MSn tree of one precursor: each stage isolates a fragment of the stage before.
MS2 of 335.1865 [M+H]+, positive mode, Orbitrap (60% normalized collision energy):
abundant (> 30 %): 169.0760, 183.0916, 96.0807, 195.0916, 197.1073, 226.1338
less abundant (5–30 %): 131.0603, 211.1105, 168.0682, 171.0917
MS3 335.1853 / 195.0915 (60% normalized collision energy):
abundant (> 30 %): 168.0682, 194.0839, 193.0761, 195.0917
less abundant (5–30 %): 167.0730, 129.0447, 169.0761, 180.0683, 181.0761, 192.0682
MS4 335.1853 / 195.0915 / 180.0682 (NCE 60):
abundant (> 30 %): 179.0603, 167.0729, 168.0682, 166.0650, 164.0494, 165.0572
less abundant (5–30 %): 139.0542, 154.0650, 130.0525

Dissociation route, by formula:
C20H23N4O+, minus C7H12N2O gives C13H11N2+, minus CH3 gives C12H8N2+
Predicted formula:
C20H22N4O
Structure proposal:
c1cnc2nc(C3CCN(Cc4cc(C5CC5)on4)CC3)ccc2c1
